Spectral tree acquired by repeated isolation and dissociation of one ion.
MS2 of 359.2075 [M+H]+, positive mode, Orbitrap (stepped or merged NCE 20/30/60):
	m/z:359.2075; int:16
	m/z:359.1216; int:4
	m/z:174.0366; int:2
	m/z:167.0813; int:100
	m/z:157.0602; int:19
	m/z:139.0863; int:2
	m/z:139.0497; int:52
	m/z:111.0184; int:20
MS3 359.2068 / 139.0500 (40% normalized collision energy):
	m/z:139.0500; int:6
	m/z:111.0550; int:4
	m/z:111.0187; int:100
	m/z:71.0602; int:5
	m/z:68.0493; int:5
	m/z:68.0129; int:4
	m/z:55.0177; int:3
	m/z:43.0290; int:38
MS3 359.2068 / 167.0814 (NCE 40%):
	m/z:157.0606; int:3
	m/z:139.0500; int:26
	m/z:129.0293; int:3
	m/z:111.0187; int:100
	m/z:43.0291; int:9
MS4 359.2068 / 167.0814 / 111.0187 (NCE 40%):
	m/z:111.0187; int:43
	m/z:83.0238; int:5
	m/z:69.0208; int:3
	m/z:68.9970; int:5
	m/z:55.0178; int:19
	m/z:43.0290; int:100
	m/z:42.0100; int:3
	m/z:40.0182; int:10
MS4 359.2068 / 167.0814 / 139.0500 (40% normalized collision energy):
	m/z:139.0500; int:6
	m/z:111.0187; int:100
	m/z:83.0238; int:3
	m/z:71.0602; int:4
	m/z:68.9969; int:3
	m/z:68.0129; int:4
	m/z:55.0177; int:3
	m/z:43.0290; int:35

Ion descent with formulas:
C19H27N4O3+, minus C13H20N2O gives C6H7N2O2+
C19H27N4O3+, minus C11H16N2O gives C8H11N2O2+, minus C4H8 gives C4H3N2O2+
C19H27N4O3+, minus C11H16N2O gives C8H11N2O2+, minus C2H4 gives C6H7N2O2+
Give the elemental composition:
C19H26N4O3
Best-matching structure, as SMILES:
CCOc1nn(CC)cc1C(=O)N1CCN(c2ccccc2OC)CC1
